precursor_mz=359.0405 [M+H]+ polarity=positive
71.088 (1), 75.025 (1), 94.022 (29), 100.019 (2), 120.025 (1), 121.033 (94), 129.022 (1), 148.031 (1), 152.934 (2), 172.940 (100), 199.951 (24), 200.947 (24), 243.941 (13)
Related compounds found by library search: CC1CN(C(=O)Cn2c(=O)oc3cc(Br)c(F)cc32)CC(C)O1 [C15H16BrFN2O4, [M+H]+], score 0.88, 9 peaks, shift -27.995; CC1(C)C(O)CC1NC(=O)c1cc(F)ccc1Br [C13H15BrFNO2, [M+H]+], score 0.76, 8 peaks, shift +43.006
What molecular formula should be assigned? C14H16BrFN2O3
Precursor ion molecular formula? C14H17BrFN2O3+
What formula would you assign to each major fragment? 243.941 C8H4BrFNO2+, 199.951 C7H4BrFN+, 121.033 C7H4FN+
Annotated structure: O=C(Cn1c(=O)oc2cc(Br)c(F)cc21)NC(C)C(C)C
Instrument: Bruker timsTOF Pro 2
Collision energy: 60 eV
Collision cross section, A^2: 175.3
